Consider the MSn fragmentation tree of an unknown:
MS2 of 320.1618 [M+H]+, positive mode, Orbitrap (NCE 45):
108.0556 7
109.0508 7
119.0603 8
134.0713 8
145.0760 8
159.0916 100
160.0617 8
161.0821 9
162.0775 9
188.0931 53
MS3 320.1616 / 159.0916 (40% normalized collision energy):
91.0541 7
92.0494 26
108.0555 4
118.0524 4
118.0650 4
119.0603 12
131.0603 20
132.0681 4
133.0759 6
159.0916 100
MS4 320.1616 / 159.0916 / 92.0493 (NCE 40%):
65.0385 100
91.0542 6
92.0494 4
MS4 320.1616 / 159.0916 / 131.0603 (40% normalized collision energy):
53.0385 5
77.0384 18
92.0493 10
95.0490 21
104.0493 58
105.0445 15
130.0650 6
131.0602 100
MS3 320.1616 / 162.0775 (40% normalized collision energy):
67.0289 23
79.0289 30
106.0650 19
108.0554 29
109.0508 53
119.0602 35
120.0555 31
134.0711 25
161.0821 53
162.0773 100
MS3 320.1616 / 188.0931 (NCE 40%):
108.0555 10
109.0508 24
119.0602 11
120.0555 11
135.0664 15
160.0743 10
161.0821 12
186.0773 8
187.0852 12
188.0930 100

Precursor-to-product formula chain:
C17H18N7+, minus C7H7N5 gives C10H11N2+, minus C2H4 gives C8H7N2+
C17H18N7+, minus C10H10N2 gives C7H8N5+
C17H18N7+, minus C8H8N2 gives C9H10N5+
Formula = C17H17N7
Smiles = Cc1cc(N2CC(n3c(C)nc4ccccc43)C2)n2ncnc2n1
